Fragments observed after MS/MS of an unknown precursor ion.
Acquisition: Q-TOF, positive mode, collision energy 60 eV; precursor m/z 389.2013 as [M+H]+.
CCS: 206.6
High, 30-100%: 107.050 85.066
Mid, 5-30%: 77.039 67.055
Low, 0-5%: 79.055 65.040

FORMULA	C20H28N4O2S
SMILES	CCc1nsc(N2CCN(Cc3ccc(OCC4CCCO4)cc3)CC2)n1
NAME	1-(3-ethyl-1,2,4-thiadiazol-5-yl)-4-({4-[(oxolan-2-yl)methoxy]phenyl}methyl)piperazine
